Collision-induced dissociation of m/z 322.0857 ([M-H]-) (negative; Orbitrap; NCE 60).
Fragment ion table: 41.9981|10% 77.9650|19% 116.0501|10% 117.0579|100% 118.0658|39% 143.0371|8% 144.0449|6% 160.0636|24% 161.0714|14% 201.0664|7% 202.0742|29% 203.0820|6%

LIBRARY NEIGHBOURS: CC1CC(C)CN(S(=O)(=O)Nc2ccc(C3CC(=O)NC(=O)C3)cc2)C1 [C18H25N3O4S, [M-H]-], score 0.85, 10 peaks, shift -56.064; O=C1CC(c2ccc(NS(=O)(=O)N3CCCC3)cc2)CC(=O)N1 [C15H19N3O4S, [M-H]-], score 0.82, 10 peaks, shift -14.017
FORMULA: C14H17N3O4S
SMILES: O=C1CC(c2ccc(NS(=O)(=O)N3CCC3)cc2)CC(=O)N1
